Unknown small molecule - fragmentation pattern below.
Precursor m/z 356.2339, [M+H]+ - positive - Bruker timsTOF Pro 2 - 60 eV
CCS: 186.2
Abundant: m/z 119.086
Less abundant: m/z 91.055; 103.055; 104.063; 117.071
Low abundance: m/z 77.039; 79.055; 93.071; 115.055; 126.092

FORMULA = C21H29N3O2
SMILES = CCc1noc(CC)c1CNC(=O)N(Cc1ccc(C)c(C)c1)C1CC1
NAME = 1-cyclopropyl-3-[(3,5-diethyl-1,2-oxazol-4-yl)methyl]-1-[(3,4-dimethylphenyl)methyl]urea
